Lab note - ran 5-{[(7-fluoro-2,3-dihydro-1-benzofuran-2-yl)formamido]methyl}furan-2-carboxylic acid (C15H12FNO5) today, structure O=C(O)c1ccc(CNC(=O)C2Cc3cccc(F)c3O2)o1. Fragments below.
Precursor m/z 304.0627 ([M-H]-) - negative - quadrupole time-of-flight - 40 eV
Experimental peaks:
{94.0290 <8>, 96.0449 <10>, 125.0401 <11>, 135.0242 <10>, 135.0335 <6>, 137.0406 <97>, 162.0352 <15>, 180.0460 <100>}
CCS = 177.9
